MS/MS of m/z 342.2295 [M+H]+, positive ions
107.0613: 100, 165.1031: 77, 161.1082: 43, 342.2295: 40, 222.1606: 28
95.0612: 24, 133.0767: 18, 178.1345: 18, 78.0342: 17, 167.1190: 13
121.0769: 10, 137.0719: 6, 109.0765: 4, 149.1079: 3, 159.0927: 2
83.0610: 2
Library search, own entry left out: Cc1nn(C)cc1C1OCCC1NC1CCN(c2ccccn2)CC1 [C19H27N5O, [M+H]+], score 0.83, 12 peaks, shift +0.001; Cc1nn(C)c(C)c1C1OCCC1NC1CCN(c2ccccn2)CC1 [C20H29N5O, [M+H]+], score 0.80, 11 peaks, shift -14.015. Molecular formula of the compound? C19H27N5O. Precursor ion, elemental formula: C19H28N5O+. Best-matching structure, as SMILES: Cn1cc(C2OCCCC2NC2CCN(c3ccccn3)CC2)cn1. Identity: N-[(2R,3S)-2-(1-methyl-1H-pyrazol-4-yl)oxan-3-yl]-1-(pyridin-2-yl)piperidin-4-amine. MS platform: Bruker timsTOF Pro 2. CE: 20/40/60 eV combined. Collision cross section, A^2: 176.2.
